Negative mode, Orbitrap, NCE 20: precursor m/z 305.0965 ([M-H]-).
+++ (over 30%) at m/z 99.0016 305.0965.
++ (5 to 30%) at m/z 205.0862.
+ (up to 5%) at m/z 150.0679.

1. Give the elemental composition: C15H18N2O3S
2. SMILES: CCOc1ccc(CC(=O)Nc2nccs2)cc1OCC
